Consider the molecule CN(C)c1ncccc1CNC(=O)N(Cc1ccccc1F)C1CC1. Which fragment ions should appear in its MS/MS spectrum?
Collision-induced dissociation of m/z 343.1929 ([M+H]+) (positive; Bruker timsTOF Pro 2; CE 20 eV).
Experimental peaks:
strong (>30%): 123.0920 [C7H11N2+] 135.0920 [C8H11N2+] 178.0981 [C9H12N3O+]
medium (5-30%): 109.0450 [C7H6F+] 166.1032 [C10H13FN+] 192.0825 [C11H11FNO+] 343.1937 [C19H24FN4O+]
Collision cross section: 179.3
